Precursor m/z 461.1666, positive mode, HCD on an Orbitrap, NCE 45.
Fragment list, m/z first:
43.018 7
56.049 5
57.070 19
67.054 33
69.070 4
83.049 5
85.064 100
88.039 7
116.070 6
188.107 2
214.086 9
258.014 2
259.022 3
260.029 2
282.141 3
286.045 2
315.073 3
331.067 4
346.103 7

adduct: [M+H]+
formula: C19H26F2N4O5S
groups: aniline nitrogen, carbamate, pyridine, piperazine, aryl fluoride
smiles: CCOC(=O)N1CCN(c2nc(F)c3c(c2F)S(=O)(=O)CCN3CC2CCCO2)CC1
